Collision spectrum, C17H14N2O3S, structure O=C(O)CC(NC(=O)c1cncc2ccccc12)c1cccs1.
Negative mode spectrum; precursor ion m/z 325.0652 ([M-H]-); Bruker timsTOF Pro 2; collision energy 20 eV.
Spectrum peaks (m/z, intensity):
>30%:
171.056 325.064
5-30%:
153.002 281.077
<5%:
247.089
